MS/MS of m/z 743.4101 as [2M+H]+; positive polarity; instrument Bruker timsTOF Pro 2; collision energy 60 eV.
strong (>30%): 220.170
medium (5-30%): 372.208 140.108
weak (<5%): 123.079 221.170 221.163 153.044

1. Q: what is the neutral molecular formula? C21H26FN3O2
2. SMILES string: O=C(NC1CCC(Nc2nc3cc(F)ccc3o2)CC1)C12CCC(CC1)C2
